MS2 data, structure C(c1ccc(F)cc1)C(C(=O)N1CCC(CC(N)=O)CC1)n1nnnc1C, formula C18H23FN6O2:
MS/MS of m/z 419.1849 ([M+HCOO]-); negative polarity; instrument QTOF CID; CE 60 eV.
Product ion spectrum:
167.0861 8
167.0810 4
134.0403 100
109.0487 5
109.0446 4
83.0387 27
CCS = 193.2
